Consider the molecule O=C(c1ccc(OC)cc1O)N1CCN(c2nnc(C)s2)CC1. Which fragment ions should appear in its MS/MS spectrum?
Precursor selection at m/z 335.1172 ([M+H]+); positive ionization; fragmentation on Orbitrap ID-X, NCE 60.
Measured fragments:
65.038;3% (C5H5+)
70.065;16% (C4H8N+)
95.049;23% (C6H7O+)
99.001;5% (C3H3N2S+)
108.020;3%
116.027;2% (C3H6N3S+)
123.044;3% (C7H7O2+)
142.043;40% (C5H8N3S+)
151.039;100% (C8H7O3+)
168.059;5% (C7H10N3S+)
185.085;48% (C7H13N4S+)
